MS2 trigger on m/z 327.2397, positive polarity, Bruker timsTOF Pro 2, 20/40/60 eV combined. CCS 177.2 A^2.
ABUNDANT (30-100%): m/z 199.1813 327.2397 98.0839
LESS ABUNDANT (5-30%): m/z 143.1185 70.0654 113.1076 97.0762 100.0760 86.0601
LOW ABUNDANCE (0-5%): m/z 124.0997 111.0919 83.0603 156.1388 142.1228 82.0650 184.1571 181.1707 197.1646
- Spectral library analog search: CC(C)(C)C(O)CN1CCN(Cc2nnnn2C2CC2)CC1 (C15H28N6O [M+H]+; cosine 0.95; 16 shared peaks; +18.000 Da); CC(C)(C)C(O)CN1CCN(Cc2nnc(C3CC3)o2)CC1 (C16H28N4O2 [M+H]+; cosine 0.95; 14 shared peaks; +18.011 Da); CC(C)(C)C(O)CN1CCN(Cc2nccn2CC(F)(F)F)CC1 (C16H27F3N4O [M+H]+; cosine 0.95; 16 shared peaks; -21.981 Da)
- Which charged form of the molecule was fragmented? [M+H]+
- Formulas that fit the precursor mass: C13H31FN4O4 (-1.6 ppm), C16H30N4O3 (+1.9 ppm), C10H31N8O2P (+5.1 ppm), C16H30F4N2 (-6.4 ppm), C16H33ClF2N2 (+7.3 ppm); 12 CHNOPSFCl formulas within 10 ppm
- Neutral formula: C16H30N4O3
- MS2 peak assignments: 199.1813 C11H23N2O+; 143.1185 C7H15N2O+; 98.0839 C5H10N2+
- Which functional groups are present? alcohol, methoxy, tertiary amine, piperazine
- Structure, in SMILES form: COCCc1noc(CN2CCN(CC(O)C(C)(C)C)CC2)n1
